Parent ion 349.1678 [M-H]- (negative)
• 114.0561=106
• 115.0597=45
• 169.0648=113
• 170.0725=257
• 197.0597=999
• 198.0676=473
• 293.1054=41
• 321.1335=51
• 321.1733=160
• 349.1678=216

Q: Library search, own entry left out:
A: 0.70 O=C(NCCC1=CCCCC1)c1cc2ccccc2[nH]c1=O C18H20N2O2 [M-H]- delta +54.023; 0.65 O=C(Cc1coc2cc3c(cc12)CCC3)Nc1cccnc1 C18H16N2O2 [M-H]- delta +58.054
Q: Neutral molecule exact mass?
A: 350.1743
Q: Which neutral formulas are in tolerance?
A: C20H22N4O2 (+2.3 ppm), C18H27N2O3P (-2.4 ppm), C10H20F2N10O2 (+3.4 ppm), C12H26N6O4S (+4.1 ppm), C14H24F2N4O4 (-4.2 ppm); 25 CHNOPSFCl formulas within 5 ppm
Q: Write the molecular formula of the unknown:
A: C20H22N4O2
Q: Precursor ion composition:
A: C20H21N4O2-
Q: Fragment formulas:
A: 321.1733 C19H21N4O-; 293.1054 C16H13N4O2-; 198.0676 C11H8N3O-; 170.0725 C10H8N3-
Q: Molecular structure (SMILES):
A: O=C(CC1CC2CCC(C1)N2)Nc1ccc2nc(-c3ccco3)[nH]c2c1
Q: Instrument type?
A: Orbitrap ID-X
Q: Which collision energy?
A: NCE 60%
